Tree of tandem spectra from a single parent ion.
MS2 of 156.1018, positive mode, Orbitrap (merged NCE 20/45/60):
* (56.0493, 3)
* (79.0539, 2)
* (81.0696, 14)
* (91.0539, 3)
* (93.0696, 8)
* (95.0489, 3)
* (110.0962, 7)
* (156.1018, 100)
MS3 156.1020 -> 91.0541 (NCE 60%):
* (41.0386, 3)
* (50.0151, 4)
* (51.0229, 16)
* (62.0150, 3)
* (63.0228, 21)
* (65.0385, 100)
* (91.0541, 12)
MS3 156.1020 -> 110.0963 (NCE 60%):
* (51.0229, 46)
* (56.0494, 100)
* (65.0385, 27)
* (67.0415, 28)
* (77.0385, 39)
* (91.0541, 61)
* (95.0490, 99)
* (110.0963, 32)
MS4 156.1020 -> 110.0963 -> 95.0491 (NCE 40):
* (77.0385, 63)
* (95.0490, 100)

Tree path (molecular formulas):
C8H14NO2+ -(CH7NO2)-> C7H7+
C8H14NO2+ -(CH2O2)-> C7H12N+
What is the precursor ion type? [M+H]+. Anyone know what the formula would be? C8H13NO2. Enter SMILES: O=C(O)C12CCC(CC1)NC2. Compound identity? 2-azabicyclo[2.2.2]octane-4-carboxylic acid.
